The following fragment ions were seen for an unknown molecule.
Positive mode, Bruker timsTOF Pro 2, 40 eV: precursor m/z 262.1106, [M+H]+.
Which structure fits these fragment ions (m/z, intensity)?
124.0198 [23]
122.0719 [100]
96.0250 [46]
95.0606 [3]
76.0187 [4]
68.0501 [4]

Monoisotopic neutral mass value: 261.1026. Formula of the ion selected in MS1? C12H13FN5O+. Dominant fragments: 124.0198 C6H3FNO+; 96.0250 C5H3FN+; 76.0187 C5H2N+; 68.0501 C4H6N+. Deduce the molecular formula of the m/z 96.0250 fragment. C5H3FN+. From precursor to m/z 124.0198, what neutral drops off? C6H10N4. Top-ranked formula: C12H12FN5O. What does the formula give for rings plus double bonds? 9. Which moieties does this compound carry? amide; pyridine; aryl fluoride. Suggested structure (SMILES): O=C(NC1CCCn2ncnc21)c1cncc(F)c1.
